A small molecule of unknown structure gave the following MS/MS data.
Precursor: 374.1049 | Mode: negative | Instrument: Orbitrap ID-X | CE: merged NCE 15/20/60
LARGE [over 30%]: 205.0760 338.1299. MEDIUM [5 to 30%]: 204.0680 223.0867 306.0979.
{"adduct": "[M+Cl]-", "formula": "C22H17N3O", "groups": "amide; benzene ring; pyridine", "smiles": "Cc1cccc(NC(=O)c2cc(-c3ccncc3)nc3ccccc23)c1"}
